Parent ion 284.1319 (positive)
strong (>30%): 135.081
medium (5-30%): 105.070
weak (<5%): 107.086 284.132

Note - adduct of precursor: [M+H]+
Which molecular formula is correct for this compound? C14H21NO3S
Fragment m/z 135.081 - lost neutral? C5H11NO2S
Compound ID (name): 3-{[(2-methoxy-5-methylphenyl)methyl](methyl)amino}-1lambda6-thiolane-1,1-dione
Structure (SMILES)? COc1ccc(C)cc1CN(C)C1CCS(=O)(=O)C1
Which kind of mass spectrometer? Bruker timsTOF Pro 2
Collision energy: 20 eV
Collision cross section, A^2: 161.9
